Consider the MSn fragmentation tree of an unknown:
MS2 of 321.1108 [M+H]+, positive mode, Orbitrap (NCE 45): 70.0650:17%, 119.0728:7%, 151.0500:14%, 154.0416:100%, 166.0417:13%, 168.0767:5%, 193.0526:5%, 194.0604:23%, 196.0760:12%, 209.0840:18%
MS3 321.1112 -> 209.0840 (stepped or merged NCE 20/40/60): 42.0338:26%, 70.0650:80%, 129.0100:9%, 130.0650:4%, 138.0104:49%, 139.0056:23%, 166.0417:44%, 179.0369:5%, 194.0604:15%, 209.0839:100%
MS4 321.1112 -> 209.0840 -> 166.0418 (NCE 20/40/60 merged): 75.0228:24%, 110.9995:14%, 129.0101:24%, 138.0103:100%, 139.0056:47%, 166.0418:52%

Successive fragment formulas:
C15H18ClN4O2+ -(C4H4N2O2)-> C11H14ClN2+ -(C2H5N)-> C9H9ClN+
formula	C15H17ClN4O2
smiles	O=c1cc(CN2CCN(c3ccc(Cl)cc3)CC2)[nH]c(=O)[nH]1
name	6-{[4-(4-chlorophenyl)-1-piperazinyl]methyl}-2,4(1H,3H)-pyrimidinedione
